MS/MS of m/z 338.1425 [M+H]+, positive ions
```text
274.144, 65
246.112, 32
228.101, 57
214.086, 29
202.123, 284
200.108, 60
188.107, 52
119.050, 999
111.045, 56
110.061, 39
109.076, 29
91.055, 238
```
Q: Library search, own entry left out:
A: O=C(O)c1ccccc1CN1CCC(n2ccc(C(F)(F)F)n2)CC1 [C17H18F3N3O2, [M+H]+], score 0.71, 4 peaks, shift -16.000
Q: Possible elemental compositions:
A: C17H23NO4S (+1.3 ppm), C14H24FNO5S (-2.1 ppm), C18H19N5S (-2.6 ppm), C14H27NO4S2 (-8.7 ppm); 49 CHNOPSFCl formulas within 10 ppm
Q: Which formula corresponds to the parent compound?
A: C17H23NO4S
Q: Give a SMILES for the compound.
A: CCOC(=O)C1(S(C)=O)CCN(C(=O)c2ccccc2C)CC1
Q: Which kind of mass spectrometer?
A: Bruker timsTOF Pro 2
Q: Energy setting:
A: 40 eV
Q: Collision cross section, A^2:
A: 251.9
